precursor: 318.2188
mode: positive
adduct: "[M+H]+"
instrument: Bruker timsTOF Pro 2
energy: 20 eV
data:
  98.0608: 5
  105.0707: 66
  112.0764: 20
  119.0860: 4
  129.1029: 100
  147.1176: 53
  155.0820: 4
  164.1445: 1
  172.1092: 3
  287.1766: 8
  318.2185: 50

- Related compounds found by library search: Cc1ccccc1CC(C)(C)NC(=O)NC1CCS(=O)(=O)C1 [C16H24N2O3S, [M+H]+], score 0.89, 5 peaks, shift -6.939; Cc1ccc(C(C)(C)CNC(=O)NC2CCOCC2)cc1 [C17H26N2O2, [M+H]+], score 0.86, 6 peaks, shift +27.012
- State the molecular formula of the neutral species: C18H27N3O2
- MS2 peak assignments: 287.1766 C17H23N2O2+, 147.1176 C11H15+, 129.1029 C6H13N2O+, 112.0764 C6H10NO+, 105.0707 C8H9+
- Any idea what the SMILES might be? CC(C)Cc1ccccc1CNC(=O)NC1CCC(=O)N(C)C1
